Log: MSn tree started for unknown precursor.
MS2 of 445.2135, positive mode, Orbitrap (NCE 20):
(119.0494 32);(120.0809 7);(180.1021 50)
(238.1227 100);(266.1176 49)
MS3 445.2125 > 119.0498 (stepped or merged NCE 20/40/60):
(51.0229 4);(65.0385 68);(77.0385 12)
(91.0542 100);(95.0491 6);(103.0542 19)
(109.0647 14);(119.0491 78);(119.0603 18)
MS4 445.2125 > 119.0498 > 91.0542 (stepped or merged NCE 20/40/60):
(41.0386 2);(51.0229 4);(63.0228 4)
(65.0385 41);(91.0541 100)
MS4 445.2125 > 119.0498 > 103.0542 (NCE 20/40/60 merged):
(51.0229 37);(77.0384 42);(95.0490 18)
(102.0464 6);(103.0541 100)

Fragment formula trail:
C27H29N2O4+ -(C19H22N2O3)-> C8H7O+ -(CO)-> C7H7+
C27H29N2O4+ -(C19H22N2O3)-> C8H7O+ -(O)-> C8H7+
Fragmented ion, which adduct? [M+H]+. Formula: C27H28N2O4. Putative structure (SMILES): COC(=O)C(Cc1ccccc1)NC(=O)C(Cc1ccccc1)NC(=O)c1ccc(C)cc1.
